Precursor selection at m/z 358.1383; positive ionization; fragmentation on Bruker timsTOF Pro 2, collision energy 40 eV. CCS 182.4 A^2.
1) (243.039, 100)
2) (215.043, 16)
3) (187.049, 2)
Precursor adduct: [M+H]+
Formula: C16H18F3N3O3
Which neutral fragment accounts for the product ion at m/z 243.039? C6H13NO
Inferred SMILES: CN(CC1CCCO1)C(=O)c1ccc2c(c1)[nH]c(=O)n2CC(F)(F)F
